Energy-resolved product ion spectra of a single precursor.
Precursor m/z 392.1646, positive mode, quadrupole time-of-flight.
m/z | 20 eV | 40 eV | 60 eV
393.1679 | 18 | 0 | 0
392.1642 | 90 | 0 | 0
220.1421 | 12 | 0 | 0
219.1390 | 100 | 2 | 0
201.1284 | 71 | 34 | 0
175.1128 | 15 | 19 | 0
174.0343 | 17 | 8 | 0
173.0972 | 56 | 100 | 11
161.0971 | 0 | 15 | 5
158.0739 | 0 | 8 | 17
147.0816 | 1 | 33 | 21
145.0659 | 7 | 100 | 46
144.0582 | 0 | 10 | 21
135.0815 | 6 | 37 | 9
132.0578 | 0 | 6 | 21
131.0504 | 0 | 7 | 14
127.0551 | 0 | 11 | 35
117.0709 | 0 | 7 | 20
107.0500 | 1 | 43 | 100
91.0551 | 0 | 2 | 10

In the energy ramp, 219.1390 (C14H19O2+) starts as the base peak and 107.0500 (C7H7O+) ends as it.
What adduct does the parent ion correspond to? [M+H]+
Peak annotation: 219.1390 C14H19O2+; 201.1284 C14H17O+; 175.1128 C12H15O+; 173.0972 C12H13O+; 161.0971 C11H13O+; 147.0816 C10H11O+; 145.0659 C10H9O+; 144.0582 C5H10N3S+
Based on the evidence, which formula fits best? C19H25N3O4S
Compound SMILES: c1(C2(CNc3ncccc3S(N)(=O)=O)CCOCC2)ccc(OCC)cc1
